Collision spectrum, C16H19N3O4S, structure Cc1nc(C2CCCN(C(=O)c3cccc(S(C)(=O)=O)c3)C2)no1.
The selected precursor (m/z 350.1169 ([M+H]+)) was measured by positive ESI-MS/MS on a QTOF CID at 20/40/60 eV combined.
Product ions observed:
# mz, intensity, assignment
350.1176, 35, C16H20N3O4S+
308.1069, 66, C14H18N3O3S+
185.0097, 6, 
183.0121, 100, 
155.0167, 17, C7H7O2S+
109.0109, 6, C6H5S+
107.0499, 6, C7H7O+
77.0389, 5, C6H5+
